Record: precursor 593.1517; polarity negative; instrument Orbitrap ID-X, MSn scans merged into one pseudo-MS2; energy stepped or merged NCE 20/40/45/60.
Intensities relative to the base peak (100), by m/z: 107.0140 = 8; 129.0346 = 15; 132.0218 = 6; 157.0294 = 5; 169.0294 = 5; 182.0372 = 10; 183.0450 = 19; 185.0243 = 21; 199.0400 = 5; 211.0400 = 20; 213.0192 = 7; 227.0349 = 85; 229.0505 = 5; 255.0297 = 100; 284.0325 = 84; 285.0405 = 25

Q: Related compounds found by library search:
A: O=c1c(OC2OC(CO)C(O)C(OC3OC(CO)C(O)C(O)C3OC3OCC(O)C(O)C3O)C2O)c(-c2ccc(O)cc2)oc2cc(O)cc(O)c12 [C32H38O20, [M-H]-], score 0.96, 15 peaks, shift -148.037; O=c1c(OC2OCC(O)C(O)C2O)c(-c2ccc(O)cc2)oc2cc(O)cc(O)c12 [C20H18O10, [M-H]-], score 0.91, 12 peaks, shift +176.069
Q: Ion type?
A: [M-H]-
Q: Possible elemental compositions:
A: C24H30F4N4O5S2 (-0.7 ppm), C27H30O15 (+0.9 ppm), C19H33F6N2O8PS (-1.6 ppm); 455 CHNOPSFCl formulas within 5 ppm
Q: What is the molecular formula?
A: C27H30O15
Q: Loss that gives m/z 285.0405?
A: C12H20O9
Q: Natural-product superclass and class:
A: Shikimates and Phenylpropanoids > Flavonoids > Flavonols
Q: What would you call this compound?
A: Kaempferol-3-O-glucosyl(1-2)rhamnoside
Q: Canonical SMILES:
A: c1cc(-c2oc3cc(O)cc(O)c3c(=O)c2OC2OC(C)C(O)C(O)C2OC2OC(CO)C(O)C(O)C2O)ccc1O
Q: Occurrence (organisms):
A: Ginkgo biloba
